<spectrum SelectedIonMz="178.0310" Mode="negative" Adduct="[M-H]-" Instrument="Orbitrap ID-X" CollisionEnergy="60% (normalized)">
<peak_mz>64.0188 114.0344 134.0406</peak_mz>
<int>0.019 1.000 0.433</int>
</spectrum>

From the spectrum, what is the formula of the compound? C9H6FNO2
Substructure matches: carboxylic acid; benzene ring; indole; aryl fluoride
Give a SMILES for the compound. O=C(O)c1cc2c(F)cccc2[nH]1
